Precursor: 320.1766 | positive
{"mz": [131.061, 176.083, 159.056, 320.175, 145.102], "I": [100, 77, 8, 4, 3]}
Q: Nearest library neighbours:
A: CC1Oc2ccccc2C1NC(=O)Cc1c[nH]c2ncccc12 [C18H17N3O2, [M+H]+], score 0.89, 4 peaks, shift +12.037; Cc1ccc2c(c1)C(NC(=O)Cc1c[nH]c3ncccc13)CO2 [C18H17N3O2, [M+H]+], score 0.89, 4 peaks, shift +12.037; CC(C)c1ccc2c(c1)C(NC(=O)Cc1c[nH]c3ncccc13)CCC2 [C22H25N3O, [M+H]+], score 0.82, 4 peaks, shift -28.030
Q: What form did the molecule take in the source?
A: [M+H]+
Q: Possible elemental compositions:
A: C12H23ClFN7 (+1.8 ppm), C20H21N3O (+2.7 ppm), C10H19F2N9O (+4.0 ppm), C16H27ClFNO2 (-6.6 ppm), C13H18FN9 (+7.5 ppm); 22 CHNOPSFCl formulas within 10 ppm
Q: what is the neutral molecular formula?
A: C20H21N3O
Q: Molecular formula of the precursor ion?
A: C20H22N3O+
Q: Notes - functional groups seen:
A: amide, benzene ring, pyridine
Q: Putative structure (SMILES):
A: CC1(NC(=O)Cc2c[nH]c3ncccc23)CCCc2ccccc21
Q: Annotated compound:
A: N-(1-methyl-1,2,3,4-tetrahydronaphthalen-1-yl)-2-{1H-pyrrolo[2,3-b]pyridin-3-yl}acetamide
Q: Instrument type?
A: Bruker timsTOF Pro 2
Q: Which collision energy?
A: 40 eV
Q: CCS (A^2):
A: 183.6
